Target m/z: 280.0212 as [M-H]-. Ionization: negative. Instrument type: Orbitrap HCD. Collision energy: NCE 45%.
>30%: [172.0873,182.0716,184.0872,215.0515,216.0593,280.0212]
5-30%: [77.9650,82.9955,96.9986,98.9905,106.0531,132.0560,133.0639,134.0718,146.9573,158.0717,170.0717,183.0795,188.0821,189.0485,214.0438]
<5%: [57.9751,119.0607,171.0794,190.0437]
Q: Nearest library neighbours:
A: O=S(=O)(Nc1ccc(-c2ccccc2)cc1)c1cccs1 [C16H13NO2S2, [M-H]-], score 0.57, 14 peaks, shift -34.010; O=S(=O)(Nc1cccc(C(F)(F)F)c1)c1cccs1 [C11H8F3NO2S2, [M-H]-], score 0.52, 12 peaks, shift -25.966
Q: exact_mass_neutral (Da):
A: 281.0293
Q: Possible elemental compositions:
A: C8H9F2N3O4S (+1.0 ppm), C5H14Cl2FN5OS (+1.6 ppm), C11H11N3O2S2 (-2.8 ppm), C12H12NO3PS (+3.3 ppm), C11H5F6NO (+3.4 ppm); 24 CHNOPSFCl formulas within 5 ppm
Q: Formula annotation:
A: C11H11N3O2S2
Q: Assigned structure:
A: O=S(=O)(Nc1cnc(C2CC2)nc1)c1ccsc1
